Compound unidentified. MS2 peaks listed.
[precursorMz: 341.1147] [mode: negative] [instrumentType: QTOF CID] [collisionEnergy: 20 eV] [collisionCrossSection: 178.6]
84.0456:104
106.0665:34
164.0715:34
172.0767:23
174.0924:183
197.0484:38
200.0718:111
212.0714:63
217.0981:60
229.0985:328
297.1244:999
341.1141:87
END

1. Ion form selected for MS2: [M-H]-
2. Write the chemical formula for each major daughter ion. 297.1244 C17H17N2O3-; 229.0985 C13H13N2O2-; 200.0718 C12H10NO2-; 174.0924 C11H12NO-; 84.0456 C4H6NO-
3. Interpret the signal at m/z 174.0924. C11H12NO-
4. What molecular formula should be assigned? C18H18N2O5
5. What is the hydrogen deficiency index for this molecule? 11
6. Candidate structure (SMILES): CN(C(=O)C1CC1)c1ccccc1C(=O)NCc1ccc(C(=O)O)o1
